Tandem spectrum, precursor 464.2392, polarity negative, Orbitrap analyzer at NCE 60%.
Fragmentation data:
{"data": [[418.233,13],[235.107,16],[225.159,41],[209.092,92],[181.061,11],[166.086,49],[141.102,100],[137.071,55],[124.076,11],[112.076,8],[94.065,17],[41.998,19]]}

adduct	[M+HCOO]-
neutral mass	419.2420
precursor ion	C23H34N3O7-
fragments	225.159 C12H21N2O2-, 209.092 C10H13N2O3-, 166.086 C9H12NO2-, 141.102 C7H13N2O-, 137.071 C7H9N2O-
diagnostic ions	41.998 = cyanate
formula	C22H33N3O5
rdbe	8
groups	ester; amide; piperidine
smiles	CCOC(=O)c1c(C)[nH]c(C(=O)N2CCC(CC(=O)NCC3CCCO3)CC2)c1C
